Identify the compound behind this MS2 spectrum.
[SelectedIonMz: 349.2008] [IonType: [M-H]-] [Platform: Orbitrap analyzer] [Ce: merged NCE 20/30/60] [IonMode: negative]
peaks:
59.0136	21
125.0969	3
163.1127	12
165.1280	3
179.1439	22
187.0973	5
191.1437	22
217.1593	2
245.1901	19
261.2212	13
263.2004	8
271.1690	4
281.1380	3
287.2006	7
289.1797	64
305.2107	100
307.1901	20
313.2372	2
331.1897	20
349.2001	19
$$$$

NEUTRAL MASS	350.2093
PRECURSOR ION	C20H29O5-
FRAGMENTS	305.2107 C19H29O3-; 289.1797 C18H25O3-; 191.1437 C13H19O-; 179.1439 C12H19O-; 59.0136 C2H3O2-
NEUTRAL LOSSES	CO2 (carbon dioxide) to 305.2107, C2H4O2 (acetic acid) to 289.1797
DIAGNOSTIC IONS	59.0136 = acetate or sugar cross-ring ion
FORMULA	C20H30O5
RDBE	6
CLASS	Lipids and lipid-like molecules > Fatty Acyls > Eicosanoids
GROUPS	carboxylic acid; ester; ketone; long alkyl chain
SMILES	CCC=CCC1C(=O)C=CC1(CCCCCCCC(=O)O)OC(C)=O
NAME	2-Cyclopentene-1-octanoic acid, 1-(acetyloxy)-4-oxo-5-[(2Z)-2-penten-1-yl]-
